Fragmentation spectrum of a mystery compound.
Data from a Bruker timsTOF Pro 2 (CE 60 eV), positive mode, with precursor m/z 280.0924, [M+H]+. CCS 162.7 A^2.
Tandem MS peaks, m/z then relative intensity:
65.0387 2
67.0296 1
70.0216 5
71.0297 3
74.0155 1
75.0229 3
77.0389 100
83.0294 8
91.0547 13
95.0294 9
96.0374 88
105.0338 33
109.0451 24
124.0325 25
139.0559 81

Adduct [M+H]+ -> M = 280.0924 - 1.0073 = 279.0851 Da
Candidates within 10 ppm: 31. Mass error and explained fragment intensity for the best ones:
C10H15F2N3O2S -0.6 ppm, 100%
C8H9F4N7 -1.6 ppm, 100%
C13H14FN3OS +3.4 ppm, 100%
C15H12F3NO -7.1 ppm, 100%
C10H12F3N3O3 +7.3 ppm, 100%
While C13H14FN3OS and C8H9F4N7 explain an equal share of the peaks, the assignment goes to C13H14FN3OS (+3.4 ppm, RDBE 8).
Which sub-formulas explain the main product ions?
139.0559 C8H8FO+, loss of C5H7N3S
109.0451 C7H6F+, loss of C6H9N3OS; fluorobenzyl
105.0338 C7H5O+, loss of C6H10FN3S
96.0374 C6H5F+, loss of C7H10N3OS
77.0389 C6H5+, loss of C7H10FN3OS; phenyl
Structural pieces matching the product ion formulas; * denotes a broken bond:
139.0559 *Cc1ccc(OC)c(F)c1
109.0451 *Cc1ccc(*)c(F)c1
105.0338 *c1ccc(OC)c(*)c1
96.0374 *c1ccc(*)c(F)c1
Verdict: COc1ccc(CSc2nc(C)cc(N)n2)cc1F (formula C13H14FN3OS).
